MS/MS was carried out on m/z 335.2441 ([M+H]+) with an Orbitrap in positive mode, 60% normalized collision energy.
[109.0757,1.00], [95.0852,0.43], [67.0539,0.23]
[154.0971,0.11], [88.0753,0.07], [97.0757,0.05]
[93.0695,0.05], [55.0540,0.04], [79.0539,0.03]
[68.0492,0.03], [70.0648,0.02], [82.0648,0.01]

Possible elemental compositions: C18H30N4O2 (-0.2 ppm), C18H38OS2 (+1.2 ppm), C13H31ClN8 (+2.4 ppm), C17H34O6 (+3.8 ppm), C11H27FN10O (+4.5 ppm); 7 CHNOPSFCl formulas within 5 ppm. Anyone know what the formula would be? C18H30N4O2. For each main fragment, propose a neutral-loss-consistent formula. 154.0971 C7H12N3O+; 109.0757 C6H9N2+; 95.0852 C7H11+; 88.0753 C4H10NO+; 67.0539 C5H7+. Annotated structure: Cc1cc(C)n(CC(=O)NCC2(N3CCOCC3)CCCCC2)n1.
